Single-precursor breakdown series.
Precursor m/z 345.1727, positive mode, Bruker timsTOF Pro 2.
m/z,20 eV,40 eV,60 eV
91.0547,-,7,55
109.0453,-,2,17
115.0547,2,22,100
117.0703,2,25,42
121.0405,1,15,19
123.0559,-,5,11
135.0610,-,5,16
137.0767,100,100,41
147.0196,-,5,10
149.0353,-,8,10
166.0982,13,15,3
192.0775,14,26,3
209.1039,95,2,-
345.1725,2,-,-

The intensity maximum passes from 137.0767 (C9H10F+) at low energy to 115.0547 (C9H7+) at high energy.
Adduct: [M+H]+
Formula: C18H21FN4O2
Smiles: Cc1cc(F)ccc1C(C)NC(=O)Nc1ccc(C(=O)N(C)C)cn1
